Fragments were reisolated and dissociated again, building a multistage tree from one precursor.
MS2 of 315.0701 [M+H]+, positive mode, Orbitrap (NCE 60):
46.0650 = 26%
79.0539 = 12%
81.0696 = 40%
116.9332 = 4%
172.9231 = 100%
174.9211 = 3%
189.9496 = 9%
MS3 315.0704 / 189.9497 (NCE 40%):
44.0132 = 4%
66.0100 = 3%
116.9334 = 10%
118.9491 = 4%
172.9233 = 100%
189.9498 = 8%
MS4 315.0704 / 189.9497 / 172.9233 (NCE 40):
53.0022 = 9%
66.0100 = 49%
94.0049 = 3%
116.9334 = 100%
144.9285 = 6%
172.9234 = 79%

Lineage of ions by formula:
C13H20BrN2O2+, minus C8H15N gives C5H5BrNO2+, minus H3N gives C5H2BrO2+
Give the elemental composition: C13H19BrN2O2
Annotation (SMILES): CN(C)C1(CNC(=O)c2ccc(Br)o2)CCCC1
